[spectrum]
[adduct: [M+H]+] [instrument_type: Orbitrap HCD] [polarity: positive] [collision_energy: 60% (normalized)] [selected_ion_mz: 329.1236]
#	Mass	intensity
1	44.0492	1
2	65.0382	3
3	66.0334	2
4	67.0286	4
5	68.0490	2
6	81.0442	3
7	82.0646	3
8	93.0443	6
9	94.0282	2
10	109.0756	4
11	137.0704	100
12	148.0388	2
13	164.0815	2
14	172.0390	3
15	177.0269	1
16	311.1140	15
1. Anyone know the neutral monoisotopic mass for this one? 328.1172
2. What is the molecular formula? C16H16N4O4
3. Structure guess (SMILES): C(=O)(Nc1ccc2c(c1)OCO2)c1cc(N2CCOCC2)ncn1
